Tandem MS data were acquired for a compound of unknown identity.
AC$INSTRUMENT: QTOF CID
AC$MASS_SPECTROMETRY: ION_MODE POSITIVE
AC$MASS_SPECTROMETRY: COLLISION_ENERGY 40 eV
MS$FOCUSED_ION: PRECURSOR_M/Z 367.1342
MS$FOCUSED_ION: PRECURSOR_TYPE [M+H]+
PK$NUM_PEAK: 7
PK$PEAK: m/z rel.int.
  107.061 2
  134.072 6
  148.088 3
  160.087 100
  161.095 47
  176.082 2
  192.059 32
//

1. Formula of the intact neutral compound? C18H18N6OS
2. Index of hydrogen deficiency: 13
3. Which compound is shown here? 3-[({5,7-dimethylimidazo[1,2-a]pyrimidin-2-yl}methyl)sulfanyl]-5-(4-methoxyphenyl)-4H-1,2,4-triazole
4. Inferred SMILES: COc1ccc(-c2nnc(SCc3cn4c(C)cc(C)nc4n3)[nH]2)cc1
